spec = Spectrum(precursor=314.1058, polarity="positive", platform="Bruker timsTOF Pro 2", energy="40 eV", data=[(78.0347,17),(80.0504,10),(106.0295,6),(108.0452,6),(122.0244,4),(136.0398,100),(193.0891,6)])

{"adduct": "[M+H]+", "fragments": "136.0398 C7H6NO2+; 122.0244 C6H4NO2+", "formula": "C15H12FN5O2", "groups": "amide, methoxy, benzene ring, pyridine, aryl fluoride", "smiles": "COc1ncccc1C(=O)Nc1cc(-c2nc[nH]n2)ccc1F", "name": "N-[2-fluoro-5-(1H-1,2,4-triazol-3-yl)phenyl]-2-methoxypyridine-3-carboxamide"}
